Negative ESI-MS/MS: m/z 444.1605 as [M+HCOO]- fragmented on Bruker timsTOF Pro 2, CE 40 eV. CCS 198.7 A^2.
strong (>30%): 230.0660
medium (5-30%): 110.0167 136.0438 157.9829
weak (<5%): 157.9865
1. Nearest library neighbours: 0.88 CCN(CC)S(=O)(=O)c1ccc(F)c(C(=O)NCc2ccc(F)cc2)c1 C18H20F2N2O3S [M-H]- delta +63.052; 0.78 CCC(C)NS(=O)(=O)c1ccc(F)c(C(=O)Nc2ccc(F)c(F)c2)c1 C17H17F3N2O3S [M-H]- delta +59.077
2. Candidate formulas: C18H26FN3O4S (-1.3 ppm), C16H26ClN7OS (+3.7 ppm), C16H29ClF2N3O2P (-7.8 ppm), C18H27ClFN5S (-9.2 ppm); 106 CHNOPSFCl formulas within 10 ppm
3. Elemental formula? C18H26FN3O4S
4. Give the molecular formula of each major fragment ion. 230.0660 C10H13FNO2S-; 136.0438 C4H10NO2S-
5. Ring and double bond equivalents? 7
6. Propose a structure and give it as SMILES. CCN(CC)S(=O)(=O)c1ccc(F)c(C(=O)NCCC(=O)N2CCCC2)c1
